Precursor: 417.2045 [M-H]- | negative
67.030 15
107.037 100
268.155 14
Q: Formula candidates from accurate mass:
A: C23H26N6O2 (+0.1 ppm), C17H33F3N2O4S (+1.1 ppm), C14H32ClFN6O5 (+2.6 ppm), C17H36FO8P (-3.4 ppm); 61 CHNOPSFCl formulas within 5 ppm
Q: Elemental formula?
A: C23H26N6O2
Q: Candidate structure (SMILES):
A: COc1ccccc1NC(=O)Nc1cccc(-c2ccc(N3CCN(C)CC3)nn2)c1
Q: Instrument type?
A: Orbitrap ID-X
Q: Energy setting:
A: NCE 60
